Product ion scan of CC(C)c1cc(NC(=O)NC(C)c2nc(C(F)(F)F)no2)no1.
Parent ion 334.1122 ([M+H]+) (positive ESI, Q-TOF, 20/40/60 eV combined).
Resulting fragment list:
# Big peaks (above 30% of base peak)
127.087 [C6H11N2O+]; 153.066 [C7H9N2O2+]
# Mid-size peaks (5-30%)
196.108 [C9H14N3O2+]; 334.112 [C12H15F3N5O3+]
# Small peaks (below 5%)
69.993; 72.081; 82.066 [C5H8N+]; 85.040 [C3H5N2O+]; 99.092 [C5H11N2+]; 182.054 [C5H7F3N3O+]
Collision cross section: 173.6
